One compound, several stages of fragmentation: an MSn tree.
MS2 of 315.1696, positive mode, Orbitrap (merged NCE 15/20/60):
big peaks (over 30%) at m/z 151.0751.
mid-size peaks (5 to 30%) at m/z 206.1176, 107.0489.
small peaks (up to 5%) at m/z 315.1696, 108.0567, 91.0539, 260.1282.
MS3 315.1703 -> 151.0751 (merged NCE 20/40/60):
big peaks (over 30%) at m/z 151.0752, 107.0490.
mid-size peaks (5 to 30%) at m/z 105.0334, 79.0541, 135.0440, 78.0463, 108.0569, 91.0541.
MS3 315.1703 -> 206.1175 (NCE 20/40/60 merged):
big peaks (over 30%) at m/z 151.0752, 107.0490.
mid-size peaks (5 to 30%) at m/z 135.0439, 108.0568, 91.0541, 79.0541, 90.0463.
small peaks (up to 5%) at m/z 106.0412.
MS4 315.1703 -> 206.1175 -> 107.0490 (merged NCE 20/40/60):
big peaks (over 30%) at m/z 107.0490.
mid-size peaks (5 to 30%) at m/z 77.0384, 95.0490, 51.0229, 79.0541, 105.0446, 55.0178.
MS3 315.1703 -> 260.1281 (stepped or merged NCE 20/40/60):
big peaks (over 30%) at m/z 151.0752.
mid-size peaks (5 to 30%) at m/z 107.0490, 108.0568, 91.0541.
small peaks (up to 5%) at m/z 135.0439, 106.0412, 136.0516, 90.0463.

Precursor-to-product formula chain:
C18H23N2O3+ -(C9H12N2O)-> C9H11O2+
C18H23N2O3+ -(C6H7NO)-> C12H16NO2+ -(C5H9NO)-> C7H7O+
C18H23N2O3+ -(C3H5N)-> C15H18NO3+
Ionization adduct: [M+H]+
Which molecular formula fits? C18H22N2O3
SMILES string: COc1cccc(CN2CC(Oc3ccnc(C)c3)C2)c1OC
